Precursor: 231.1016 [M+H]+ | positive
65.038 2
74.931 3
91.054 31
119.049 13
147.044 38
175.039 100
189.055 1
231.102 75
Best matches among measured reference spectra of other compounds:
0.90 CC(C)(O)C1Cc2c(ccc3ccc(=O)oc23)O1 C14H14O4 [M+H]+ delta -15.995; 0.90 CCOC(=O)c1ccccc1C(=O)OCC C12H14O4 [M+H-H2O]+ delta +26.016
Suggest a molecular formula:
C14H14O3
State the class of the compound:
Phenylpropanoids and polyketides > Coumarins and derivatives
Resolved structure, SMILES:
CC1(C)CCc2c(ccc3ccc(=O)oc23)O1
Give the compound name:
Dihydroseselin
Instrument:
Orbitrap ID-X
Collision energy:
stepped or merged NCE 20/30/60
